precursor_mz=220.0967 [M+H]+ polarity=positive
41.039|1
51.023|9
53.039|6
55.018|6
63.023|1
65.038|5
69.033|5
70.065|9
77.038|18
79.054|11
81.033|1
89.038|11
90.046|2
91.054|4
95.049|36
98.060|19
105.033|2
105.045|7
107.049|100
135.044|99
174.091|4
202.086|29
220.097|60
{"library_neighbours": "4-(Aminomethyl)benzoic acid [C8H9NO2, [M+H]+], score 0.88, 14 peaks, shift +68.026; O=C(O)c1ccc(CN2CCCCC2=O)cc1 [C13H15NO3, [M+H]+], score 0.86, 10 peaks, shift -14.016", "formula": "C12H13NO3", "precursor_ion": "C12H14NO3+", "fragments": "202.086 C12H12NO2+, 135.044 C8H7O2+, 107.049 C7H7O+, 98.060 C5H8NO+, 95.049 C6H7O+, 89.038 C7H5+, 79.054 C6H7+, 77.038 C6H5+", "smiles": "O=C(O)c1ccc(CN2CCCC2=O)cc1", "instrument": "Orbitrap ID-X, MSn scans merged into one pseudo-MS2", "collision_energy": "NCE 20/30/40/60 merged"}
